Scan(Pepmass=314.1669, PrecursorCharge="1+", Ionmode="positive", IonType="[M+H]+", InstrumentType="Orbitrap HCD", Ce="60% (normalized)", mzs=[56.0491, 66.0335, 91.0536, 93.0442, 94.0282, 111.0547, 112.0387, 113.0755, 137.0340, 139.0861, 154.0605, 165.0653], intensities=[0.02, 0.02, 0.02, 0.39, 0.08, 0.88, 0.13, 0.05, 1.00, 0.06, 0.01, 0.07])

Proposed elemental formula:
C15H21F2N3O2
Candidate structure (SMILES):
CCOc1cccc(NC(=O)NC2(C)CCC(F)(F)CC2)n1
